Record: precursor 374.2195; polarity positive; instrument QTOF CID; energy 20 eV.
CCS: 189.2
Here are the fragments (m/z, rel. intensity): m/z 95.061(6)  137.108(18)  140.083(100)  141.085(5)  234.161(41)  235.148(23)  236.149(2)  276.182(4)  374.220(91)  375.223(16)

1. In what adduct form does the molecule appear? [M+H]+
2. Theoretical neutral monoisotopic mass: 373.2114
3. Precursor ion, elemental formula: C19H28N5O3+
4. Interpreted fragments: 276.182 C14H22N5O+, 234.161 C13H20N3O+, 140.083 C6H10N3O+, 137.108 C8H13N2+, 95.061 C5H7N2+
5. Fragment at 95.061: C5H7N2+
6. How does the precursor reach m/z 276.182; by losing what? C5H6O2
7. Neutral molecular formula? C19H27N5O3
8. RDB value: 9
9. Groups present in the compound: amide, pyrazole
10. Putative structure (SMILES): Cc1cnn(CC(=O)NC2(c3noc(C4CCOC4)n3)CCCCCC2)c1
11. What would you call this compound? 2-(4-methyl-1H-pyrazol-1-yl)-N-{1-[5-(oxolan-3-yl)-1,2,4-oxadiazol-3-yl]cycloheptyl}acetamide
